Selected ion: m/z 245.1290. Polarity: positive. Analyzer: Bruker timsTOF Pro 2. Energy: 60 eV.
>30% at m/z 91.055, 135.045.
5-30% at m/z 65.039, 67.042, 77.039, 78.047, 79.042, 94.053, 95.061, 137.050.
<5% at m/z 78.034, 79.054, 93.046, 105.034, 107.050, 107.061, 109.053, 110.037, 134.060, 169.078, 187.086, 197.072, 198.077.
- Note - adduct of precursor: [M+H]+
- Identify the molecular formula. C14H16N2O2
- Suggested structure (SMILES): COc1cccc(CNc2cccnc2)c1OC
- Give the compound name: N-[(2,3-dimethoxyphenyl)methyl]pyridin-3-amine
